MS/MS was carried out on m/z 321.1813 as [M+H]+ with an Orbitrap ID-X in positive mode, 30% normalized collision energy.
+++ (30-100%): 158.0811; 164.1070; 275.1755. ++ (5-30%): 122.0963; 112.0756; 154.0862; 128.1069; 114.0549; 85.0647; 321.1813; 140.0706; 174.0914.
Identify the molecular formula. C17H24N2O4
Which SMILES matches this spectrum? CCc1ccccc1NC(=O)CC(NCC1CCCO1)C(=O)O
Which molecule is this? 4-(2-ethylanilino)-4-oxo-2-(oxolan-2-ylmethylamino)butanoic acid
